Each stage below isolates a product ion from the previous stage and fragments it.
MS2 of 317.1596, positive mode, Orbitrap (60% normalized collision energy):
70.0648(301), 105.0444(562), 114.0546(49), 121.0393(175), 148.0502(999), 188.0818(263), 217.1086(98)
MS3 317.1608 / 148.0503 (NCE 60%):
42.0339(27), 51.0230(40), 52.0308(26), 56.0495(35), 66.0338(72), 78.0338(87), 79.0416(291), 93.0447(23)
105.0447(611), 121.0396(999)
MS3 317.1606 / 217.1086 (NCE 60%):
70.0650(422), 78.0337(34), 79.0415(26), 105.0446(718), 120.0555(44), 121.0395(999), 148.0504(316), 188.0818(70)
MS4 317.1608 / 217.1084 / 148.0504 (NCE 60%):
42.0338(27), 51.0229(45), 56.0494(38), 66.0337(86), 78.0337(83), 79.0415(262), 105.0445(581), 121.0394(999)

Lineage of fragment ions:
C16H21N4O3+, minus C9H15NO2 gives C7H6N3O+
C16H21N4O3+, minus C5H8O2 gives C11H13N4O+, minus C4H7N gives C7H6N3O+
Which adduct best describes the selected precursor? [M+H]+
What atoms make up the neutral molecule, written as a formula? C16H20N4O3
Identify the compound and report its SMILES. CC(C)(C)OC(=O)N1CCCC1c1nc(-c2ccncc2)no1
